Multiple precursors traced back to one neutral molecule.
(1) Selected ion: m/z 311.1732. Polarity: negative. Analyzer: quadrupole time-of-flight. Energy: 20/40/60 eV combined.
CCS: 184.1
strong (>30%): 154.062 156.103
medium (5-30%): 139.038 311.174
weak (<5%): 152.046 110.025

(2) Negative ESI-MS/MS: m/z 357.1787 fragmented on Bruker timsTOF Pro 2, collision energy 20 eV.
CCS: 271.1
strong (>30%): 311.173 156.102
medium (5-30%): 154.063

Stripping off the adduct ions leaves 312.1805 from 311.1732 as [M-H]-, 312.1805 from 357.1787 as [M+HCOO]-.
Formula	C14H24N4O4
Fragments	from the [M-H]- precursor, 156.103 C8H14NO2-, 154.062 C6H8N3O2-
Smiles	C(C(CO)NC(=O)Nc1cc(C(=O)OC)nn1C)C(C)(C)C
